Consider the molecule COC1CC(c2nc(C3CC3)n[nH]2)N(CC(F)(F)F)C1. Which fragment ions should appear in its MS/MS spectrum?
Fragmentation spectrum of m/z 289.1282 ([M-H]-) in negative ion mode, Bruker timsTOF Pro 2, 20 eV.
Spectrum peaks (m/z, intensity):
**>30%** 191.0738 [C9H8FN4-] 217.0896 [C11H10FN4-] 249.1156 [C12H14FN4O-] 269.1219 [C12H15F2N4O-] 289.1284 [C12H16F3N4O-]
**5-30%** 130.0406 [C7H4N3-] 162.0672 [C8H8N3O-] 197.0831 214.0853 215.0933 229.1096 [C12H13N4O-]
**<5%** 103.0294 [C6H3N2-]
CCS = 178.1
